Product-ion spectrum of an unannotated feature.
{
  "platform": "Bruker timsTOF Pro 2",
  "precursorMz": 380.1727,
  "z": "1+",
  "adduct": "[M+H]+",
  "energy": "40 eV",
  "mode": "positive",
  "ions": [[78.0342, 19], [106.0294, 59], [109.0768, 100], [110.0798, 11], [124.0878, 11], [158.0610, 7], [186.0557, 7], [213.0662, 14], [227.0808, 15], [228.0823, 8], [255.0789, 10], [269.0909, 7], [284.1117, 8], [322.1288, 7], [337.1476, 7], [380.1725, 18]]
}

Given [M+H]+, one obtains M = 380.1727 - 1.0073 = 379.1654 Da.
Formula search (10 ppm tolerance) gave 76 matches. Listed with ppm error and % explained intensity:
C17H22FN5O4 -0.4 ppm, 89%
C11H23FN9O3P +2.3 ppm, 89%
C20H21N5O3 +2.6 ppm, 91%
C15H22ClN9O +4.9 ppm, 89%
Most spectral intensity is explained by C20H21N5O3; it sits at +2.6 ppm with RDBE 13.
Observed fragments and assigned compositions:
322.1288 C17H16N5O2+, loss of C3H6O
227.0808 C13H11N2O2+, loss of C7H11N3O
213.0662 C12H9N2O2+, loss of C8H13N3O
124.0878 C6H10N3+, loss of C14H12N2O3
109.0768 C6H9N2+, loss of C14H13N3O3
78.0342 C5H4N+, loss of C15H18N4O3
Bond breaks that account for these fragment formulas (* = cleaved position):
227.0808 *c1cc(-c2cc(C)oc2C)nc2onc(C)c12
124.0878 *Nc1c(C)nn(C)c1C
109.0768 *c1c(C)nn(C)c1C
The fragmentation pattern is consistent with Cc1cc(-c2cc(C(=O)Nc3c(C)nn(C)c3C)c3c(C)noc3n2)c(C)o1, formula C20H21N5O3.
